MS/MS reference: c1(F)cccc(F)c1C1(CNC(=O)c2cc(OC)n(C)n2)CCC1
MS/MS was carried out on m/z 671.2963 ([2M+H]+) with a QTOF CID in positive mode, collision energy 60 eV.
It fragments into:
121.065:79 127.034:147[C7H5F2+] 139.049:999[C6H7N2O2+] 142.086:136 192.044:170
CCS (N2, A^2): 243.5
